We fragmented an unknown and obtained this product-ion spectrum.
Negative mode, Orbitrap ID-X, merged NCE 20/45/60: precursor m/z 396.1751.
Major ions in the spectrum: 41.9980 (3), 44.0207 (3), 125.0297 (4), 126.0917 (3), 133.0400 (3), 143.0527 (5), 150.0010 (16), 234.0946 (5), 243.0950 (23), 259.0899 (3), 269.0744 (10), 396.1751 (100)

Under [M-H]-, neutral M equals 396.1751 + 1.0073 = 397.1824 Da.
Note: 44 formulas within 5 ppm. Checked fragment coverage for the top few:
C22H27N3O2S -0.1 ppm, 96%
C13H29FN7O2PS -0.3 ppm, 96%
C12H25F2N9O2S +1.0 ppm, 96%
C19H28FN3O3S -2.9 ppm, 83%
C15H24FN9OS +3.8 ppm, 96%
Result: C22H27N3O2S (-0.1 ppm, RDBE 11). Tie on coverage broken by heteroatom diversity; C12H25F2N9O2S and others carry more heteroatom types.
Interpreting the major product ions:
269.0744 C15H13N2OS-, loss of C7H13NO
259.0899 C14H15N2OS-, loss of C8H11NO
243.0950 C14H15N2S-, loss of C8H11NO2
234.0946 C13H16NOS-, loss of C9H10N2O
150.0010 C7H4NOS-, loss of C15H22N2O
125.0297 C6H7NS-, loss of C16H19N2O2
Match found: C22H27N3O2S / NC(=O)c1c(NC(=O)C2CCCCC2)sc2c1CCN(Cc1ccccc1)C2
Alternative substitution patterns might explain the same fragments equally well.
